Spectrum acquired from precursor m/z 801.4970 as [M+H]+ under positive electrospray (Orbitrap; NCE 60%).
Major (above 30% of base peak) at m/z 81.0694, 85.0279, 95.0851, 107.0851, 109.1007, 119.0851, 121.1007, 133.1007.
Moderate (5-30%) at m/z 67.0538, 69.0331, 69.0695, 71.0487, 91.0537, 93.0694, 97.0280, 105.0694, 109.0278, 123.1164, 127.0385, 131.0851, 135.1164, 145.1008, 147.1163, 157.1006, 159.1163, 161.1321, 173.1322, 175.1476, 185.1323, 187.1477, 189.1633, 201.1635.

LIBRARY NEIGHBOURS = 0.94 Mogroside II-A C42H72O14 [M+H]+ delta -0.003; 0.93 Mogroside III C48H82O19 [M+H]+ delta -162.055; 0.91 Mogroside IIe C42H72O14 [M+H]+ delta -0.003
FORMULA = C42H72O14
CLASS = Lipids and lipid-like molecules / Steroids and steroid derivatives
SMILES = CC(CCC(OC1OC(COC2OC(CO)C(O)C(O)C2O)C(O)C(O)C1O)C(C)(C)O)C1CCC2(C)C3CC=C4C(CCC(O)C4(C)C)C3(C)C(O)CC12C
NAME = Mogroside IIA1
